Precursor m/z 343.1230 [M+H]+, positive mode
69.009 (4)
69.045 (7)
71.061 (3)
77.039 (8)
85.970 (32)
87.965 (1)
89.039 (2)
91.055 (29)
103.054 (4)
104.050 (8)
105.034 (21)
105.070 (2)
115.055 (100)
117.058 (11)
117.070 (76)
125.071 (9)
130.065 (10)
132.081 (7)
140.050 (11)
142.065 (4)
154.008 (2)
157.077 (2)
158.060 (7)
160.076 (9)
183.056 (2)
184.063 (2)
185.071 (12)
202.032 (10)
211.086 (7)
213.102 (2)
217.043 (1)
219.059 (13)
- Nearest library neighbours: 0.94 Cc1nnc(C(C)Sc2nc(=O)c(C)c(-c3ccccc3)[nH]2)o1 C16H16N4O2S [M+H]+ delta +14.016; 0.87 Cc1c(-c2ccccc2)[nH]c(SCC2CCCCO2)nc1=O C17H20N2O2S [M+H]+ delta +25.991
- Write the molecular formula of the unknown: C17H18N4O2S
- Main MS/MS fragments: 219.059 C11H11N2OS+, 202.032 C11H8NOS+, 185.071 C11H9N2O+
- SMILES: CCc1nnc(C(C)Sc2nc(=O)c(C)c(-c3ccccc3)[nH]2)o1
- State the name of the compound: 2-{[1-(5-ethyl-1,3,4-oxadiazol-2-yl)ethyl]sulfanyl}-5-methyl-6-phenyl-1,4-dihydropyrimidin-4-one
- Instrument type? Bruker timsTOF Pro 2
- Collision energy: 60 eV
- CCS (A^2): 179.4
